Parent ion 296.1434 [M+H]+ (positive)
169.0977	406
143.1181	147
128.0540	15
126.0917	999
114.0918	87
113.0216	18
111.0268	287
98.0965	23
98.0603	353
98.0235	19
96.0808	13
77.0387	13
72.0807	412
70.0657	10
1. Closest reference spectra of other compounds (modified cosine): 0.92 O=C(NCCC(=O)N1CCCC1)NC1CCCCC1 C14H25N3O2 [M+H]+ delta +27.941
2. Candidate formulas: C14H21N3O2S (+2.3 ppm), C10H21N3O7 (-6.2 ppm), C16H22ClNO2 (+7.5 ppm); 23 CHNOPSFCl formulas within 10 ppm
3. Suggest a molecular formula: C14H21N3O2S
4. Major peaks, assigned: 169.0977 C8H13N2O2+; 126.0917 C7H12NO+; 111.0268 C6H7S+; 98.0603 C5H8NO+; 72.0807 C4H10N+
5. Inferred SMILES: O=C(NCCC(=O)N1CCCC1)NCCc1cccs1
6. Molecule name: 1-[3-oxo-3-(pyrrolidin-1-yl)propyl]-3-[2-(thiophen-2-yl)ethyl]urea
7. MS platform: Bruker timsTOF Pro 2
8. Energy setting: 40 eV
9. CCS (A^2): 168.1
